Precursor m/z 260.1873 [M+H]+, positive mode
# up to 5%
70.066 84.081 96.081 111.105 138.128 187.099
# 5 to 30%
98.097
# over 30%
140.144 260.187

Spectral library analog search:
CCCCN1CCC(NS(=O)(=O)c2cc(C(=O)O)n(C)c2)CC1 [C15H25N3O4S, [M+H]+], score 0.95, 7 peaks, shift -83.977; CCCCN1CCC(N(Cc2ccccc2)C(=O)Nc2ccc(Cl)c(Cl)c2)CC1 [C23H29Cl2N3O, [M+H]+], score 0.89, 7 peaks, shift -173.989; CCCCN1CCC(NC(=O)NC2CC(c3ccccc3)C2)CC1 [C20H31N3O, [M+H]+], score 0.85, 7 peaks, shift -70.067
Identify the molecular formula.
C14H21N5
Which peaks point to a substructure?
84.081 = tetrahydropyridinium (piperidine type)
What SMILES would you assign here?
CCCCN1CCC(Nc2cnc(C#N)cn2)CC1
MS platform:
Bruker timsTOF Pro 2
CE:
stepped 20/40/60 eV
Collision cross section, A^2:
169.2
